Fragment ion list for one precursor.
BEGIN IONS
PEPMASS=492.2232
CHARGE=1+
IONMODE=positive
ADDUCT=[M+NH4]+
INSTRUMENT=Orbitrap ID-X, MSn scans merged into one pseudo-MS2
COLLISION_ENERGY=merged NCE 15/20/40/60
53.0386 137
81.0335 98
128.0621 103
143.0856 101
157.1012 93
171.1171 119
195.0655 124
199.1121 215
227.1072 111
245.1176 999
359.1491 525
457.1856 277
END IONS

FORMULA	C25H30O9
SMILES	C=C1CC(OC(=O)C(=CCO)COC(=O)C(C)=CCO)C2C(=C)C(=O)OC2C2C(C)C(=O)CC12
